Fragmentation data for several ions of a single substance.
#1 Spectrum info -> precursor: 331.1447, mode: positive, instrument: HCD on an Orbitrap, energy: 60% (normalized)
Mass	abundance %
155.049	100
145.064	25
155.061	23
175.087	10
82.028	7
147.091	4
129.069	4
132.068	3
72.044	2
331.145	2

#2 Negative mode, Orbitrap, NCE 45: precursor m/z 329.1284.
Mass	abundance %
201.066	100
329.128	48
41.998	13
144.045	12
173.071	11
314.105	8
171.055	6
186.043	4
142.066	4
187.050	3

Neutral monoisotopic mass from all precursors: 330.1374 from 331.1447 as [M+H]+, 330.1357 from 329.1284 as [M-H]-.
1. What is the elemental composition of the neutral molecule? C21H18N2O2
2. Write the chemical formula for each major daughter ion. from the [M-H]- precursor, 314.105 C20H14N2O2-; 201.066 C11H9N2O2-; 173.071 C10H9N2O-; 144.045 C9H6NO-; 41.998 CNO-
3. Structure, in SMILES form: CN1C(=O)CCc2cc(NC(=O)c3cccc4ccccc34)ccc21
